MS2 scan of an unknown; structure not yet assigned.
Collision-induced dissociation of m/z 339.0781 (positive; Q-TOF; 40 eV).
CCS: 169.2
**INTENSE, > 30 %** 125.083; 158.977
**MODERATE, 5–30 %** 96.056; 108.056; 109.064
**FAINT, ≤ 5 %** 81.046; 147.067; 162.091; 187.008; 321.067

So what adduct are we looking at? [M+H]+
Neutral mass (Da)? 338.0701
What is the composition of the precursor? C15H17Cl2N4O+
Assigned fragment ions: 158.977 C7H5Cl2+, 125.083 C5H9N4+, 96.056 C4H6N3+
Which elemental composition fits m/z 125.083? C5H9N4+
Precursor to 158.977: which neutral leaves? C8H12N4O
What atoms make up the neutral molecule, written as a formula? C15H16Cl2N4O
RDBE: 9
What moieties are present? amide, benzene ring, pyrimidine, aryl chloride
Elucidated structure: CC(Cc1ccc(Cl)cc1Cl)C(=O)NCc1nccc(N)n1
